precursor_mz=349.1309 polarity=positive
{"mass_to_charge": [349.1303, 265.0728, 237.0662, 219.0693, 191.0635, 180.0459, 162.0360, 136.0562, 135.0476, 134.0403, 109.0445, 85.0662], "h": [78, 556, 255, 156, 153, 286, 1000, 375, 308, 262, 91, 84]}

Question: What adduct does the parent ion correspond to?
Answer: [M+H]+
Question: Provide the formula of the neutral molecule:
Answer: C16H17FN4O4
Question: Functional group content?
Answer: carboxylic acid, amide, benzene ring, aryl fluoride
Question: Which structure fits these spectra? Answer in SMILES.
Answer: O=C(O)CN(C(=O)c1cn(-c2ccc(F)cc2)nn1)C1CCOCC1
Question: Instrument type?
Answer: Bruker timsTOF Pro 2
Question: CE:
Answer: stepped 20/40/60 eV
Question: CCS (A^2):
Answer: 260.4
